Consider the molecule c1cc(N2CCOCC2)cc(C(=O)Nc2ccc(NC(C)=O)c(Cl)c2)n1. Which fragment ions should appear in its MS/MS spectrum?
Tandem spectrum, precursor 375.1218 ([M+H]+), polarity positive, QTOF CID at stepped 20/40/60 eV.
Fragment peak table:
163.0870, 1.00 C9H11N2O+ / 375.1223, 0.86 C18H20ClN4O3+ / 167.0379, 0.54 C8H8ClN2+ / 181.0985, 0.17 / 357.1124, 0.11 C18H18ClN4O2+ / 106.0647, 0.09 C7H8N+ / 92.0505, 0.07 C6H6N+ / 119.0607, 0.07 C7H7N2+ / 137.0717, 0.07 C7H9N2O+ / 126.0113, 0.06 C6H5ClN+ / 78.0353, 0.06 C5H4N+ / 80.0499, 0.06 C5H6N+ / 134.0854, 0.04 / 93.0454, 0.03 C5H5N2+ / 96.0467, 0.03 / 107.0594, 0.03 C6H7N2+ / 109.0766, 0.03 C6H9N2+ / 120.0708, 0.03 / 145.0767, 0.03 C9H9N2+ / 135.9936, 0.02 C7H3ClN+
